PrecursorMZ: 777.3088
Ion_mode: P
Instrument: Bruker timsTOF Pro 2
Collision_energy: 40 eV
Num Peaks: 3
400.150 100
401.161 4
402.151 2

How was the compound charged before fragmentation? [2M+Na]+
MONOISOTOPIC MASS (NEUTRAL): 377.1600
What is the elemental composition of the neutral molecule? C19H19N7O2
Number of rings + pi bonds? 14
